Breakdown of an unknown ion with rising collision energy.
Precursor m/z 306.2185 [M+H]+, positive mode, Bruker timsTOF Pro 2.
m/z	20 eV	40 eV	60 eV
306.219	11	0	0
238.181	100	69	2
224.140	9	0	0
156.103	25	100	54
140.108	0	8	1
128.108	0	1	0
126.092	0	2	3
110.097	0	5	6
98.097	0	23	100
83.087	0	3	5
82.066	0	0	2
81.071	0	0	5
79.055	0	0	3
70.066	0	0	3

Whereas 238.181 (C14H24NO2+) is the most intense fragment under gentle conditions, 98.097 (C6H12N+) prevails under harsh ones.
- Deduce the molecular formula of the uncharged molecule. C17H27N3O2
- Suggested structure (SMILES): O=C(COC1CCCCC1)N1CCCCC1Cn1cccn1
- Compound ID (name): 2-(cyclohexyloxy)-1-{2-[(1H-pyrazol-1-yl)methyl]piperidin-1-yl}ethan-1-one
